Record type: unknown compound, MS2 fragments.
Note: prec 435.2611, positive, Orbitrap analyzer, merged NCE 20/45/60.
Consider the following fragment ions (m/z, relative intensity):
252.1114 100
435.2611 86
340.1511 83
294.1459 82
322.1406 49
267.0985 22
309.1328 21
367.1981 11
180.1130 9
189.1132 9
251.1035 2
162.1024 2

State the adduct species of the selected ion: [M+H]+. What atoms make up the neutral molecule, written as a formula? C23H30N8O. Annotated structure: c1(N2CCNCC2)ccc(Nc2ncc3cc(C(=O)N(C)C)n(C4CCCC4)c3n2)nc1. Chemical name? Ribociclib.
